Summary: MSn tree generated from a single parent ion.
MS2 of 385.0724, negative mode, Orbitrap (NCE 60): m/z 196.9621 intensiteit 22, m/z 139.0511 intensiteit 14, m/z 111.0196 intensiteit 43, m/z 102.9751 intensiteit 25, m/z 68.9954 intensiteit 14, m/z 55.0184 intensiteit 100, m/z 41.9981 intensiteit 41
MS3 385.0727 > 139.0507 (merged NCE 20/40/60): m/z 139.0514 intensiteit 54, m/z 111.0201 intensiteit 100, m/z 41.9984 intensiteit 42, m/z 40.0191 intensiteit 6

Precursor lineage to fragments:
C17H19Cl2N2O4- -(C11H12Cl2O2)-> C6H7N2O2-
Q: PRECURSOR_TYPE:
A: [M-H]-
Q: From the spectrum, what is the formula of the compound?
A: C17H20Cl2N2O4
Q: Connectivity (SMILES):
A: COC(=O)C(C)CNC(=O)C1CCCN1C(=O)c1cc(Cl)cc(Cl)c1
